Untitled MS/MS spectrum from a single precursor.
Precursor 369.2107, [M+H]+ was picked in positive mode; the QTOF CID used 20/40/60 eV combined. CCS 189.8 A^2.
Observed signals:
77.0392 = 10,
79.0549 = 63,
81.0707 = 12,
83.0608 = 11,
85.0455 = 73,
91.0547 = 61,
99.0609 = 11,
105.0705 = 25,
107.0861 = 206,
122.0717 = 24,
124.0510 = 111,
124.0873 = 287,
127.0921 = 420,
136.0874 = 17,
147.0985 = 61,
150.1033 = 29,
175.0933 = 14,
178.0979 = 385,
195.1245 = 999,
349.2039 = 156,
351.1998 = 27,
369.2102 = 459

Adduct [M+H]+ -> M = 369.2107 - 1.0073 = 368.2034 Da
Neutral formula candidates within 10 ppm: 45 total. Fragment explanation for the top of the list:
C18H26F2N4O2 +2.8 ppm, 95%
C18H29FN4OS -3.2 ppm, 86%
C13H27ClF2N8 +5.2 ppm, 88%
C21H25FN4O +5.9 ppm, 91%
Since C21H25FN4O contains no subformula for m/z 147.0985, and C18H26F2N4O2 yields C8H13F2+, the latter is preferred.
Taking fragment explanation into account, C18H26F2N4O2 ranks highest (+2.8 ppm; RDBE 7).
Taking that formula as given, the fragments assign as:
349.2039 C18H26FN4O2+, loss of hydrogen fluoride (FH)
195.1245 C9H15N4O+, loss of C9H12F2O
178.0979 C9H12N3O+, loss of C9H15F2NO
127.0921 C8H12F+, loss of C10H15FN4O2
124.0873 C6H10N3+, loss of C12H17F2NO2
124.0510 C5H6N3O+, loss of C13H21F2NO
107.0861 C8H11+, loss of C10H16F2N4O2
91.0547 C7H7+, loss of C11H20F2N4O2
85.0455 C5H6F+, loss of C13H21FN4O2
Structure: CC1(C)CCC(F)(F)CC1C(=O)NC1CC(C)N(c2cnn(C)c2)C1=O (C18H26F2N4O2).
